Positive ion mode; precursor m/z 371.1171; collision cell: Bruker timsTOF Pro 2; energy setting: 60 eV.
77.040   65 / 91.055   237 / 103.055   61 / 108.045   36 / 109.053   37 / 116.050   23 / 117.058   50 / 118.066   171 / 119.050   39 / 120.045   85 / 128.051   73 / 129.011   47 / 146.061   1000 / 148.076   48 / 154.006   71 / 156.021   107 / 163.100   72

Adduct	[M+H]+
Neutral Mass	370.1084
Formula	C20H19ClN2O3
Fragments	146.061 C9H8NO+; 118.066 C8H8N+; 91.055 C7H7+
Smiles	CCC1CN(C(=O)Cc2ccc3c(c2)NC(=O)C3)c2cccc(Cl)c2O1
